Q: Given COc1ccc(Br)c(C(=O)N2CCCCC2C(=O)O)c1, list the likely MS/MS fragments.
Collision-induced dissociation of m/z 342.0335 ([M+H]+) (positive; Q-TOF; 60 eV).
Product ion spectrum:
m/z|height %|annotation
77.0393|6.6|C6H5+
78.0469|30.6|C6H6+
141.9421|7.8|C5H3Br+
154.9498|44.9|C6H4Br+
156.9654|6.1|C6H6Br+
169.9370|100.0|C6H3BrO+
184.9608|26.9|C7H6BrO+
212.9554|16.9|C8H6BrO2+
